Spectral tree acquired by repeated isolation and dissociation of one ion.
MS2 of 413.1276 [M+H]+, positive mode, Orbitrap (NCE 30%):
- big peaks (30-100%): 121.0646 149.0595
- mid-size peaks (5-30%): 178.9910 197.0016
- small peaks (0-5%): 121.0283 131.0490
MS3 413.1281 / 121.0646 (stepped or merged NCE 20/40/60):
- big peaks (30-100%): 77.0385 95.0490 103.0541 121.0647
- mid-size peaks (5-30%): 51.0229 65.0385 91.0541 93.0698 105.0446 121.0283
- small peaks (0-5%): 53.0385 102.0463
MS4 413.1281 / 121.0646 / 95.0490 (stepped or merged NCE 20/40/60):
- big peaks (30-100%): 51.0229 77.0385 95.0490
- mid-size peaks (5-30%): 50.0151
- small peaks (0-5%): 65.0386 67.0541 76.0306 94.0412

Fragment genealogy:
C20H21N4O4S+, minus C12H12N4O3S gives C8H9O+, minus C2H2 gives C6H7O+
Elemental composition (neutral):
C20H20N4O4S
Structure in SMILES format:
CCOc1ccccc1C(=O)N1CCN(C(=O)c2cnc3sccn3c2=O)CC1
